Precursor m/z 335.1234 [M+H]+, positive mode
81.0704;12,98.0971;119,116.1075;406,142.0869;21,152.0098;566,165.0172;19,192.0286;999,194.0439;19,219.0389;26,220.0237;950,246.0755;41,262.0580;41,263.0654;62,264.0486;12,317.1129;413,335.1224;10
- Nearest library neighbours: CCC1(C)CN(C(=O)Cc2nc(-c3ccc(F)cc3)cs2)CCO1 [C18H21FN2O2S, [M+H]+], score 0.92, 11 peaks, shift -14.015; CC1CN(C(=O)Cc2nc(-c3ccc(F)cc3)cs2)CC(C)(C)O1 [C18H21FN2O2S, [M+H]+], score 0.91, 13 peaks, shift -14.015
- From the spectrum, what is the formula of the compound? C17H19FN2O2S
- Peak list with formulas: 317.1129 C17H18FN2OS+; 220.0237 C11H7FNOS+; 192.0286 C10H7FNS+; 116.1075 C6H14NO+; 98.0971 C6H12N+
- SMILES: CC1(C)CN(C(=O)Cc2nc(-c3ccc(F)cc3)cs2)CCO1
- MS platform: Bruker timsTOF Pro 2
- CE: 40 eV
